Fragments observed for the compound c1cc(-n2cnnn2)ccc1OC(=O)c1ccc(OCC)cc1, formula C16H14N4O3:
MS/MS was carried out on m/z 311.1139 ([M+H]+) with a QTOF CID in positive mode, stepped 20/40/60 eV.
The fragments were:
major [30-100%]: 121.0291 [C7H5O2+]; 149.0602 [C9H9O2+] | moderate [5-30%]: 93.0340 [C6H5O+]; 311.1145 [C16H15N4O3+] | minor [0-5%]: 65.0393 [C5H5+]
